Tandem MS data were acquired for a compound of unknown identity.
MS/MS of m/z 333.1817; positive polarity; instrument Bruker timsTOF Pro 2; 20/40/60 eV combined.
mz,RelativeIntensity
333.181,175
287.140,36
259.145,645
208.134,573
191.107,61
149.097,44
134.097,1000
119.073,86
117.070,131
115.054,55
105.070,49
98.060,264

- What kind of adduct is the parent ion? [M+H]+
- Fragment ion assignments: 259.145 C15H19N2O2+; 208.134 C12H18NO2+; 191.107 C12H15O2+; 134.097 C9H12N+; 117.070 C9H9+; 115.054 C9H7+; 105.070 C8H9+; 98.060 C5H8NO+
- Neutral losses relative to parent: C3H6O2 (C3H6O2 (methyl acetate or propionic acid)) to 259.145
- Assigned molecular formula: C18H24N2O4
- Known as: ethyl 3-(4-methylphenyl)-2-{[(2R)-6-oxopiperidin-2-yl]formamido}propanoate
- SMILES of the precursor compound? CCOC(=O)C(Cc1ccc(C)cc1)NC(=O)C1CCCC(=O)N1
